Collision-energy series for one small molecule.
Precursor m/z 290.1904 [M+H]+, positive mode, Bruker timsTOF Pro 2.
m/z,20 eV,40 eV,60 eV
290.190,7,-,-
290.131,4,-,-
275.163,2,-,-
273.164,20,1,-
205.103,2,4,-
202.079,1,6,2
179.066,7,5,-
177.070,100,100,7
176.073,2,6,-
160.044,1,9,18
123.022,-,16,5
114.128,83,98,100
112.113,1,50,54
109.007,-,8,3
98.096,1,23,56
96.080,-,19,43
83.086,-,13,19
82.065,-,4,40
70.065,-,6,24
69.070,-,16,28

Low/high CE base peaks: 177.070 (C6H13N2O2S+) / 114.128 (C7H16N+).
Q: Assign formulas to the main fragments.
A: 273.164 C13H25N2O2S+, 177.070 C6H13N2O2S+, 160.044 C6H10NO2S+, 123.022 C2H7N2O2S+, 114.128 C7H16N+, 112.113 C7H14N+, 98.096 C6H12N+, 96.080 C6H10N+
Q: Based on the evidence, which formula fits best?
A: C13H27N3O2S
Q: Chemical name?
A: 1-[(3,5-dimethylpiperidin-1-yl)sulfonyl]-2-methylpiperidin-4-amine
Q: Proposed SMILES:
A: CC1CC(C)CN(S(=O)(=O)N2CCC(N)CC2C)C1
